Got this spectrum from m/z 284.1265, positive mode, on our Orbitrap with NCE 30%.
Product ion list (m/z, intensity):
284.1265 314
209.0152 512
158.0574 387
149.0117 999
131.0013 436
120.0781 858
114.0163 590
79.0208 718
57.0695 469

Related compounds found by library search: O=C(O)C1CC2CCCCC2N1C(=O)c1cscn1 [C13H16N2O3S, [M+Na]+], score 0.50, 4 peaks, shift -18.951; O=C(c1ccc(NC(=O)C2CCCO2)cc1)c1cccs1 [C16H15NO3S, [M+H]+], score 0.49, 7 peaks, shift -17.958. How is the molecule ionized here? [M+Na]+. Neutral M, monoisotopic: 261.1365. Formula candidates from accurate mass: C8H19N7OS (+0.4 ppm), C12H20FNO4 (-1.4 ppm), C15H19NO3 (+3.0 ppm), C13H21F2NS (+3.8 ppm). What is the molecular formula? C15H19NO3. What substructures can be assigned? carboxylic acid, amide, benzene ring. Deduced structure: Cc1ccccc1C(=O)NC1(C(=O)O)CCCCC1.
